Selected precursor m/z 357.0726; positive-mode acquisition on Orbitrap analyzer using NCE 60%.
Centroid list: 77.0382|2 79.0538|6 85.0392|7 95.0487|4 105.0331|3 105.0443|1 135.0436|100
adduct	[M+H]+
neutral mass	356.0653
fragments	135.0436 C8H7O2+, 105.0331 C7H5O+, 95.0487 C6H7O+, 79.0538 C6H7+
formula	C18H16N2O2S2
smiles	c1nc(SCc2ccc3c(c2)OCO3)c2c3c(sc2n1)CCCC3
